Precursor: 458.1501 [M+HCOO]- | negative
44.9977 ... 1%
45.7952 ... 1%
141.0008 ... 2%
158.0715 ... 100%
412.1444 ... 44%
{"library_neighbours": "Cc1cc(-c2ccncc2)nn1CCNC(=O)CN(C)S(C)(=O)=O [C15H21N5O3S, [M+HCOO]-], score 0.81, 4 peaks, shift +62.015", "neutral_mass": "413.1522", "formula": "C20H23N5O3S", "fragments": "412.1444 C20H22N5O3S-", "smiles": "Cc1cc(-c2cccnc2)nn1CCNC(=O)c1ccc(S(=O)(=O)N(C)C)cc1", "instrument": "Orbitrap ID-X", "collision_energy": "NCE 15/20/60 merged"}
